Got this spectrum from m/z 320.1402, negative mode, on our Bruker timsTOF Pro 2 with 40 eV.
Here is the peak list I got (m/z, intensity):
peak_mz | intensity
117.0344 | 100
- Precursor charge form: [M-H]-
- Neutral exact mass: 321.1477
- Which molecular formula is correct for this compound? C19H19N3O2
- Resolved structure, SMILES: O=C(Nc1ccc(N2CCCCC2)nc1)c1cc2ccccc2o1
